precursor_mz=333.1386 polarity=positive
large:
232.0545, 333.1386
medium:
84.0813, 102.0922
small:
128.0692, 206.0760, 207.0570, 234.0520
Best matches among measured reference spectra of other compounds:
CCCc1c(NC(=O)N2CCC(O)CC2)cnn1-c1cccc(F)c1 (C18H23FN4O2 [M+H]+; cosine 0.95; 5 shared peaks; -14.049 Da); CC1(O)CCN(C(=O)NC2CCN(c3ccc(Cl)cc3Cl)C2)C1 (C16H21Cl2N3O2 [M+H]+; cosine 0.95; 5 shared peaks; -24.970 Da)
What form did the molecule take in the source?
[M+H]+
What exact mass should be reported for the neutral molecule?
332.1307
Predicted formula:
C16H20N4O2S
Annotate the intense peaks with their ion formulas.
232.0545 C11H10N3OS+; 102.0922 C5H12NO+; 84.0813 C5H10N+
Notable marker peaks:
84.0813 = tetrahydropyridinium (piperidine type)
In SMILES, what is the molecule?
CSc1cnn(-c2ccccc2)c1NC(=O)N1CCC(O)CC1
MS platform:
Bruker timsTOF Pro 2
Energy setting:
20 eV
CCS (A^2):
176.8
